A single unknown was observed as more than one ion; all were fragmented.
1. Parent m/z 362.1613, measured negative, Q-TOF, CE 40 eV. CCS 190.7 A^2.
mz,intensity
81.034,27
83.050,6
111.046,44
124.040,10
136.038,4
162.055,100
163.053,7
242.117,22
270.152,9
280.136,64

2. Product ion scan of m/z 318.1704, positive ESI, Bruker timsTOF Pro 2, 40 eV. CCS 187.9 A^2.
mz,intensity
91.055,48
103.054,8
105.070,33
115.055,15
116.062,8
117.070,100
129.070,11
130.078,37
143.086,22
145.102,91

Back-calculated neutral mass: 317.1631 from 362.1613 as [M+HCOO]-; 317.1631 from 318.1704 as [M+H]+.
1. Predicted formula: C18H23NO4
2. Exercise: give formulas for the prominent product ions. from the [M+HCOO]- precursor, 280.136 C18H18NO2-, 242.117 C15H16NO2-, 162.055 C9H8NO2-, 111.046 C6H7O2-, 81.034 C5H5O-
3. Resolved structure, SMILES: c1ccccc1C1(C)CC(NC(=O)C2=CC(O)C(O)C(O)C2)C1
